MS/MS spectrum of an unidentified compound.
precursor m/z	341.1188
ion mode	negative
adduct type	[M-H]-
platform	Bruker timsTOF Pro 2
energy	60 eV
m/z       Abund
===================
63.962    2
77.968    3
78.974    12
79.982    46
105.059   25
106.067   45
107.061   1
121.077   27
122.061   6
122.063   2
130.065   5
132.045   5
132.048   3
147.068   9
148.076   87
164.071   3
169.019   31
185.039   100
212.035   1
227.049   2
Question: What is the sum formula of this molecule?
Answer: C15H22N2O5S
Question: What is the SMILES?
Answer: CC(=O)Nc1cc(S(=O)(=O)NC(CC(C)C)C(=O)O)ccc1C
